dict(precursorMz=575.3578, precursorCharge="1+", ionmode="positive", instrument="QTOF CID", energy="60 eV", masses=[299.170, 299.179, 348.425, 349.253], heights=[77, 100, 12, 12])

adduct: [2M+Na]+
formula: C16H24N2O2
precursor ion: C32H48N4NaO4+
